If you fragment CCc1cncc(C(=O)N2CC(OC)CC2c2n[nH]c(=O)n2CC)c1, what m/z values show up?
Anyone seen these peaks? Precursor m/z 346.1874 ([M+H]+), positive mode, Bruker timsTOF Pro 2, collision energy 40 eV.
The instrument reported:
BIG PEAKS [>30%]: 106.0654 [C7H8N+] 134.0605 [C8H8NO+] | MID-SIZE PEAKS [5-30%]: 136.0512 [C6H6N3O+] 164.0825 [C8H10N3O+] | SMALL PEAKS [<5%]: 77.0389 [C6H5+] 79.0548 207.1138 [C11H15N2O2+]
Collision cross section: 181.4
